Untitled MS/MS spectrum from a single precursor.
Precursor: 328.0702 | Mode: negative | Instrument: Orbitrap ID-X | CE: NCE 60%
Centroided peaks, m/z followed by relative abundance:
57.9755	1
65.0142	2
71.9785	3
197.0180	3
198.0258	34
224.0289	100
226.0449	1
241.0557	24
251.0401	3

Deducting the [M-H]- adduct from the precursor gives 328.0702 + 1.0073 = 329.0775 Da.
Of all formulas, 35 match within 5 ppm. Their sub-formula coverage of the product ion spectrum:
C10H18F2N3O3PS +0.1 ppm, 41%
C9H14F3N5O3S +1.6 ppm, 100%
C15H15N5S2 +1.8 ppm, 100%
C7H16F5N5S2 +2.3 ppm, 79%
Equal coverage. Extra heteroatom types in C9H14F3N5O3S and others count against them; C15H15N5S2 stands (+1.8 ppm, RDBE 11).
How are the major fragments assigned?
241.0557 C12H9N4S-, loss of C3H5NS
224.0289 C12H6N3S-, loss of C3H8N2S
Assigned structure CCNC(=S)NNc1ncnc2scc(-c3ccccc3)c12; molecular formula C15H15N5S2.
